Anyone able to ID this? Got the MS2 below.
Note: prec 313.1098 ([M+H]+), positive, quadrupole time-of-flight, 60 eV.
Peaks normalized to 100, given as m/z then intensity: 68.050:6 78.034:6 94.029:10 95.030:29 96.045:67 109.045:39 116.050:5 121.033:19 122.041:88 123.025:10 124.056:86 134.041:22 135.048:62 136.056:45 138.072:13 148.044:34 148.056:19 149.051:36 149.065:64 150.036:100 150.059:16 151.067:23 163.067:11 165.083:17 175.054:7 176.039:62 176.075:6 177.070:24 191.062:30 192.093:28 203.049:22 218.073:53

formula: C16H13FN4O2
name: N-[4-(4-fluorophenyl)-1-methyl-1H-imidazol-5-yl]-3-hydroxypyridine-2-carboxamide
smiles: Cn1cnc(-c2ccc(F)cc2)c1NC(=O)c1ncccc1O
